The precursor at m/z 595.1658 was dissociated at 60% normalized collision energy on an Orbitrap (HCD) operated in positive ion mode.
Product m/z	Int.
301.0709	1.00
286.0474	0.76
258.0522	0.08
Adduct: [M+H]+
Candidate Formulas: C27H30O15 (+0.1 ppm), C35H28FO6P (-3.8 ppm), C19H40Cl2F3N4O3PS2 (-3.9 ppm); 453 CHNOPSFCl formulas within 5 ppm
Formula: C27H30O15
Precursor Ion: C27H31O15+
Fragments: 301.0709 C16H13O6+; 286.0474 C15H10O6+; 258.0522 C14H10O5+
Class: Flavonoids
Np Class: Shikimates and Phenylpropanoids / Flavonoids / Flavones
Smiles: COc1cc(-c2cc(=O)c3c(O)cc(OC4OC(CO)C(O)C(O)C4OC4OCC(O)(CO)C4O)cc3o2)ccc1O
Name: 3'-Methoxyapiin
Reported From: Apium graveolens
